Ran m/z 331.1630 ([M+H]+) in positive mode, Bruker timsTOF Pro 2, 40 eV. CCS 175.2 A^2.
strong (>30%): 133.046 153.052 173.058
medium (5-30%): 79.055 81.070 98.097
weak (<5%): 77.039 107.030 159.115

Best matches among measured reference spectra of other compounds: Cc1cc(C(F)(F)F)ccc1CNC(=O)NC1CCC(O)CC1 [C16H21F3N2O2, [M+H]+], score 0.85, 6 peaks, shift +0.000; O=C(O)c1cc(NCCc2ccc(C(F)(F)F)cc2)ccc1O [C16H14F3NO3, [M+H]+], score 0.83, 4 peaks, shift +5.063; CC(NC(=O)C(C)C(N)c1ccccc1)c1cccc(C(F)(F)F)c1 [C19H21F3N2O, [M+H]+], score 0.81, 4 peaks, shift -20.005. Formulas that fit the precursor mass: C16H21F3N2O2 (+0.6 ppm), C12H23N6O3P (-3.6 ppm), C16H24F2N2OS (-6.1 ppm), C14H29ClFO3P (+9.2 ppm), C14H23FN4O2S (+9.5 ppm); 45 CHNOPSFCl formulas within 10 ppm. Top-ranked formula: C16H21F3N2O2. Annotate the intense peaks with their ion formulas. 173.058 C9H8F3+, 98.097 C6H12N+, 81.070 C6H9+. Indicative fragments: 77.039 = phenyl. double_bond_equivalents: 6. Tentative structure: CC(NC(=O)NC1CCC(O)CC1)c1ccc(C(F)(F)F)cc1.
